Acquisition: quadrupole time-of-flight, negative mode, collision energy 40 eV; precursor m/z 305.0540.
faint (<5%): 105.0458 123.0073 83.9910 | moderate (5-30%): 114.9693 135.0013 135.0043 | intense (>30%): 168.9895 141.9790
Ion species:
[M-H]-
Determine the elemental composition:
C13H14N4OS2
Assign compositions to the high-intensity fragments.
168.9895 C6H5N2S2-, 141.9790 C5H4NS2-, 105.0458 C6H5N2-
Which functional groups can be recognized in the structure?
nitrile; urea; thiophene; thiazole
Elucidated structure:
Cc1cc2sc(NC(=O)N(CCC#N)C3CC3)nc2s1
